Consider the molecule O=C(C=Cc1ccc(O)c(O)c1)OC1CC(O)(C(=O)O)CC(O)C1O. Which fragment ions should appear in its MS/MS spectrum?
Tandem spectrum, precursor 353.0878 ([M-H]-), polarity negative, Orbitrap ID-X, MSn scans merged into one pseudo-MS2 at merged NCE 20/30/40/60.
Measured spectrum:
44.9980 [0.05] (CHO2-)
59.0137 [0.06] (C2H3O2-)
85.0294 [0.24] (C4H5O2-)
87.0087 [0.05] (C3H3O3-)
89.0396 [0.05] (C7H5-)
93.0345 [0.12] (C6H5O-)
134.0373 [0.22] (C8H6O2-)
135.0450 [0.79] (C8H7O2-)
161.0244 [0.05] (C9H5O3-)
173.0453 [0.27] (C7H9O5-)
179.0347 [0.26] (C9H7O4-)
191.0557 [1.00] (C7H11O6-)
